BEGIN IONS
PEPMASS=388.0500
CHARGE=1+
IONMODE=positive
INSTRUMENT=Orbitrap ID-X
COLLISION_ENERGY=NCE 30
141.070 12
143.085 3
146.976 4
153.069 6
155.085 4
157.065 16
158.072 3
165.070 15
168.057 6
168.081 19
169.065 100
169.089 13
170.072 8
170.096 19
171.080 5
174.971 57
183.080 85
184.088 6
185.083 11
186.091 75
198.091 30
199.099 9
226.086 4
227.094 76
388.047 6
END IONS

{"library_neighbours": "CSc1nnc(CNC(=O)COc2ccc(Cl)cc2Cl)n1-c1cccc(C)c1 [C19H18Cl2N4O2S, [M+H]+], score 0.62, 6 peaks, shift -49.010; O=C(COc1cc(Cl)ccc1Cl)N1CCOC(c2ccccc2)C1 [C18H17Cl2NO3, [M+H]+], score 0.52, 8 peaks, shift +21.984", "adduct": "[M+H-H2O]+", "candidate_formulas": "C20H17Cl2NO4 (-0.4 ppm), C11H15F4N5O3S2 (-4.8 ppm), C12H13F5N3O5P (+4.9 ppm); 110 CHNOPSFCl formulas within 5 ppm", "formula": "C20H17Cl2NO4", "fragments": "227.094 C14H13NO2+; 198.091 C13H12NO+; 186.091 C12H12NO+; 174.971 C7H5Cl2O+; 170.096 C12H12N+; 169.065 C12H9O+; 168.081 C12H10N+; 157.065 C11H9O+", "rdbe": "12", "groups": "amide, alcohol, benzene ring, furan, aryl chloride", "smiles": "O=C(COc1ccc(Cl)cc1Cl)NCC(O)c1ccc(-c2ccco2)cc1"}
